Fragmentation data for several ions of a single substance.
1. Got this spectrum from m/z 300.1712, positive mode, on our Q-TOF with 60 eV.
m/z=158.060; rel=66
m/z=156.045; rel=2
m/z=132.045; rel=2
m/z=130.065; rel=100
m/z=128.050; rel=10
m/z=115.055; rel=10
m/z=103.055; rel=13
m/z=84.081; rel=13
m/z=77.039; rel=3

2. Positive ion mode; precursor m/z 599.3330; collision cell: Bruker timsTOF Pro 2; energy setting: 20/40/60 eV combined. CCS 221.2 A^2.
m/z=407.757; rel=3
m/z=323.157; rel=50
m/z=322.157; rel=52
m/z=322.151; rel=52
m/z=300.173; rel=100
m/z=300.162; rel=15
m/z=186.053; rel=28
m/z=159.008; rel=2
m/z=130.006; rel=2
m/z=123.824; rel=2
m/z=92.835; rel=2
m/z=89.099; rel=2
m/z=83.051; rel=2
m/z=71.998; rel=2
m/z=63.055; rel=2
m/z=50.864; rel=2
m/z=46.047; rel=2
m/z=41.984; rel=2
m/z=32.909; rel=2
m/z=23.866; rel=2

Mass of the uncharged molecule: 299.1639 from 300.1712 as [M+H]+, 299.1629 from 599.3330 as [2M+H]+.
1. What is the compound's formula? C17H21N3O2
2. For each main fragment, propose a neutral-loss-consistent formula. from the [M+H]+ precursor, 158.060 C10H8NO+; 130.065 C9H8N+; 128.050 C9H6N+; 84.081 C5H10N+
3. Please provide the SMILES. CNC1CCCN(C(=O)Cc2cc3ccccc3[nH]c2=O)C1
